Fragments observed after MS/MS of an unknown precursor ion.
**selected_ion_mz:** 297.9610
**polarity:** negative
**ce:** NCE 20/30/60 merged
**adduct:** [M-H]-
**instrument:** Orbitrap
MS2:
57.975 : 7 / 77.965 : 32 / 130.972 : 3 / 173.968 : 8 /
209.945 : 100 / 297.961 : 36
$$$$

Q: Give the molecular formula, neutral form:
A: C8H10ClNO5S2
Q: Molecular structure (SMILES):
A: Cc1cc(S(=O)(=O)NCC(O)C(=O)O)sc1Cl
